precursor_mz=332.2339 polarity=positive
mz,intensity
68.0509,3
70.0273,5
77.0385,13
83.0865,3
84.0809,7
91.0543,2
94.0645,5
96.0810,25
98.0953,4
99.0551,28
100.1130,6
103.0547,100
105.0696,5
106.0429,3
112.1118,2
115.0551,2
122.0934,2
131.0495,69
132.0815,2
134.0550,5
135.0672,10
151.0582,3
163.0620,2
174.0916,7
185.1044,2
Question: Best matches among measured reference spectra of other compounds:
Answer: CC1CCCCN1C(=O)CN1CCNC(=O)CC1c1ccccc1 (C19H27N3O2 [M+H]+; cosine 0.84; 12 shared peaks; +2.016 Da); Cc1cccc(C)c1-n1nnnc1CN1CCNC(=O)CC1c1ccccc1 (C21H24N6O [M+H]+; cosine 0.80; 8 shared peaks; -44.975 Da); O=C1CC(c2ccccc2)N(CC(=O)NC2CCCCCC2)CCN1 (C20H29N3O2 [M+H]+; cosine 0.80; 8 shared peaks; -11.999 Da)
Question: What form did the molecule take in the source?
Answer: [M+H]+
Question: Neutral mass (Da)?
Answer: 331.2260
Question: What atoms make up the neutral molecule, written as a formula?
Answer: C19H29N3O2
Question: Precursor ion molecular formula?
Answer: C19H30N3O2+
Question: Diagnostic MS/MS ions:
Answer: 77.0385 = phenyl
Question: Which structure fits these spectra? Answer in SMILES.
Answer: COc1ccc(C)cc1NC(=O)CN1CCCC1CN1CCCC1
Question: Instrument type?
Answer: Bruker timsTOF Pro 2
Question: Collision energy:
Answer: 60 eV
Question: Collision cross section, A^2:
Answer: 184.3
